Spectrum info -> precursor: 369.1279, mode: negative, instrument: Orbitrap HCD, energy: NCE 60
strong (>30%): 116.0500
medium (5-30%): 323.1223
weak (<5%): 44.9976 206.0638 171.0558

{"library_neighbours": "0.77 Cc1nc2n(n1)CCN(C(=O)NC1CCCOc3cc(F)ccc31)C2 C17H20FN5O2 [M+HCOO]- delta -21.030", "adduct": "[M+HCOO]-", "formula": "C19H20N2OS", "rdbe": "11", "smiles": "O=C(NCC1(c2ccsc2)CCCC1)c1cc2ccccc2[nH]1"}
